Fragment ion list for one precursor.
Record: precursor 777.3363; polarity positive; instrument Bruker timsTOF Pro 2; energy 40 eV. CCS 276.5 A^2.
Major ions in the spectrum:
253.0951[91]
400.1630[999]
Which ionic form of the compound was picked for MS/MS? [2M+Na]+. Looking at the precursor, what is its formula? C44H46N6NaO6+. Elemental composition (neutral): C22H23N3O3. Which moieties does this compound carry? carboxylic acid; amide; benzene ring; pyrazole. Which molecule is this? 2-({3-[(3,5-dimethyl-1H-pyrazol-1-yl)methyl]phenyl}formamido)-3-phenylpropanoic acid. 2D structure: c1ccc(C(=O)NC(Cc2ccccc2)C(=O)O)cc1Cn1nc(C)cc1C.
